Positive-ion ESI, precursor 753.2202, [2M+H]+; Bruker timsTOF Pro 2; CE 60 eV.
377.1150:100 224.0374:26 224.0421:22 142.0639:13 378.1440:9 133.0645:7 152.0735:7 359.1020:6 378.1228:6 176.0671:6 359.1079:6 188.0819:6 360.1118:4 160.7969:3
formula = C16H19F3N2O3S
smiles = C1(C(F)(F)F)CCN(S(=O)(=O)c2ccc3c(c2)CCCC(=O)N3)CC1
name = 7-{[4-(trifluoromethyl)piperidin-1-yl]sulfonyl}-2,3,4,5-tetrahydro-1H-1-benzazepin-2-one
